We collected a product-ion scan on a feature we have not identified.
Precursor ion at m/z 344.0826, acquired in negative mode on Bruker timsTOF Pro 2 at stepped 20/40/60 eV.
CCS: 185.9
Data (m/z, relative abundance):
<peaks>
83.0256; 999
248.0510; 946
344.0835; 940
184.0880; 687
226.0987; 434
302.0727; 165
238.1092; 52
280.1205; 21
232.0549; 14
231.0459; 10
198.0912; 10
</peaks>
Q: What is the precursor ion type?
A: [M-H]-
Q: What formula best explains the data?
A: C15H15N5O3S
Q: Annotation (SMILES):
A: Cc1nc(CS(=O)(=O)c2nc(-c3ccc4c(c3)CCC4)n[nH]2)no1
